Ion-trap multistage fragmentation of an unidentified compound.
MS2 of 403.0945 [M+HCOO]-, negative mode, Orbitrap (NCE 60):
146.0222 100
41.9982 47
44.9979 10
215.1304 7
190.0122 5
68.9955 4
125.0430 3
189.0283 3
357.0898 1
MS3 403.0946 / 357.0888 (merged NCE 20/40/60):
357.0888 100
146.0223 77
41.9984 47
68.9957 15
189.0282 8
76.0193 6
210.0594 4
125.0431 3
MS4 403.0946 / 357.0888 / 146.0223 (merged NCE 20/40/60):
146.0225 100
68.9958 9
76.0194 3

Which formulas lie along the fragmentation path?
C17H18F3N2O4S-, minus CH2O2 gives C16H16F3N2O2S-, minus C10H13NO2S gives C6H3F3N-
{"formula": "C16H17F3N2O2S", "smiles": "O=C(NCCC(CCO)c1cccs1)c1ccc(C(F)(F)F)nc1"}
